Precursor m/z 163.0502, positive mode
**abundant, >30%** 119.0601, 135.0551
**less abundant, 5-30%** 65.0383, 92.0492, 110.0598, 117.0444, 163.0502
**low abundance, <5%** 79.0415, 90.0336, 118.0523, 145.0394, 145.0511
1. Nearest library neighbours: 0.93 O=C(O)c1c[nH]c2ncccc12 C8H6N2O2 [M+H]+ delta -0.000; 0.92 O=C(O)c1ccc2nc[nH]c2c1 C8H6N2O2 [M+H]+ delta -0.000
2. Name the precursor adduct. [M+H]+
3. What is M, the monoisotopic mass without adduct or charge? 162.0429
4. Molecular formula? C8H6N2O2
5. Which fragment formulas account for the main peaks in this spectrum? 145.0394 C8H5N2O+; 135.0551 C7H7N2O+; 119.0601 C7H7N2+; 118.0523 C7H6N2+; 117.0444 C7H5N2+
6. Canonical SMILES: O=C(O)c1cnc2[nH]ccc2c1
7. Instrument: Orbitrap ID-X
8. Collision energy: NCE 45%
